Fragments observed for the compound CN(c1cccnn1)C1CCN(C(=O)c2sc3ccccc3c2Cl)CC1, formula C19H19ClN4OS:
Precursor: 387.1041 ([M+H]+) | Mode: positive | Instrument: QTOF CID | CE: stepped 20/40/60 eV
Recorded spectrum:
Intense (>30%): [194.9676 [C9H4ClOS+]	387.1047 [C19H20ClN4OS+]]
Moderate (5-30%): [110.0719 [C5H8N3+]	166.9723 [C8H4ClS+]	278.0409 [C14H13ClNOS+]]
Faint (<5%): [123.0003]
